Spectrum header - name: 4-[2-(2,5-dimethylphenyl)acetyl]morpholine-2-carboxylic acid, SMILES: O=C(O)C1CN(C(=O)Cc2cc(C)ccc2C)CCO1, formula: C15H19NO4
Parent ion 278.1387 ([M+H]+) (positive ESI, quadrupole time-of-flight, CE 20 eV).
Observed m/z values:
132.066 -- 100;
119.086 -- 83;
278.139 -- 52;
86.060 -- 24;
232.133 -- 9
CCS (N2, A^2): 162.3
